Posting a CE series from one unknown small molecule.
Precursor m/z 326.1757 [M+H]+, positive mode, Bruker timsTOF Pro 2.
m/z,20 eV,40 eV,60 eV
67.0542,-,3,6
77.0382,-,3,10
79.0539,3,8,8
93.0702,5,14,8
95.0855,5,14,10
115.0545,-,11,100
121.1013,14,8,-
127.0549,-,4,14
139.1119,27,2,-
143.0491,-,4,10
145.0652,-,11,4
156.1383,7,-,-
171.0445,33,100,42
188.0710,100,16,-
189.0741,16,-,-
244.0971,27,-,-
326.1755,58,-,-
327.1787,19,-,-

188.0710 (C11H10NO2+) rules the low-energy spectrum, and 115.0545 (C9H7+) rules the high-energy one.
FRAGMENTS: 244.0971 C14H14NO3+; 188.0710 C11H10NO2+; 171.0445 C11H7O2+; 145.0652 C10H9O+; 143.0491 C10H7O+; 139.1119 C9H15O+; 127.0549 C10H7+; 121.1013 C9H13+
FORMULA: C20H23NO3
SMILES: O=C(NC1CCOC2(CCCC2)C1)c1cc2ccccc2cc1O
NAME: 3-hydroxy-N-{6-oxaspiro[4.5]decan-9-yl}naphthalene-2-carboxamide
